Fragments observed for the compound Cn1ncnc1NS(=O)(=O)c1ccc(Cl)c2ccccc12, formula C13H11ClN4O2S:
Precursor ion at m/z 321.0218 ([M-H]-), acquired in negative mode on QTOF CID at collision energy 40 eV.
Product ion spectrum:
66.0106	3% [C2N3-]
95.0367	17% [C3H3N4-]
96.0448	30%
96.0497	7%
97.0523	26% [C3H5N4-]
161.0143	8% [C3H5N4O2S-]
161.0179	3%
165.0452	4%
176.0279	4%
177.0105	18%
201.0229	100%
203.0381	3%
230.0482	6%
241.0295	21%
241.0367	3%
257.0600	11%
264.9823	13%
321.0231	4% [C13H10ClN4O2S-]
